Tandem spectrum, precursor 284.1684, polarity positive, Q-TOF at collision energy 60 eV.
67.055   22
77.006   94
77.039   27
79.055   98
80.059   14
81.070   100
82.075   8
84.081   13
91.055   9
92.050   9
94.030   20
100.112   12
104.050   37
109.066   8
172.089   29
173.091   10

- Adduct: [M+H-H2O]+
- Formula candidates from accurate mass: C15H27NO3S (+1.7 ppm), C10H22F3N5O2 (-2.9 ppm), C12H25F2NO5 (+5.3 ppm), C13H24FN5S (-6.5 ppm), C8H24FN7O2S (+6.9 ppm); 12 CHNOPSFCl formulas within 10 ppm
- Best-fit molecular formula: C15H27NO3S
- Propose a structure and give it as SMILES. CCC1(CC)CN(C(=O)CC2(O)CCCC2)CCS1=O
